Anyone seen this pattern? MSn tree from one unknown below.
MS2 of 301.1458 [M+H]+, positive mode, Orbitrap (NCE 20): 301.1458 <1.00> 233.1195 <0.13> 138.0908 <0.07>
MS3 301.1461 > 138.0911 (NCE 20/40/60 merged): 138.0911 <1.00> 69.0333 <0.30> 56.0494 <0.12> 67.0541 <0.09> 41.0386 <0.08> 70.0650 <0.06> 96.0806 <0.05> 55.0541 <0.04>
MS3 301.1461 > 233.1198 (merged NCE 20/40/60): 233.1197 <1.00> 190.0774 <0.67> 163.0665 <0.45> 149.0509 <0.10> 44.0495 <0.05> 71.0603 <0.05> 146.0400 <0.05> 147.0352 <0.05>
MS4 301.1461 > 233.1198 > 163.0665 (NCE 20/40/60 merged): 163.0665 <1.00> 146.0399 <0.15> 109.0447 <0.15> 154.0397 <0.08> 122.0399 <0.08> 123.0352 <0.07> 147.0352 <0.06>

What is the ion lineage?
C16H18FN4O+ -(C8H6FN3)-> C8H12NO+
C16H18FN4O+ -(C4H4O)-> C12H14FN4+
{"formula": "C16H17FN4O", "smiles": "c12cc(F)ccc1ncnc2N1CCN(C(=O)C2CC2)CC1", "name": "4-(4-cyclopropanecarbonylpiperazin-1-yl)-6-fluoroquinazoline"}
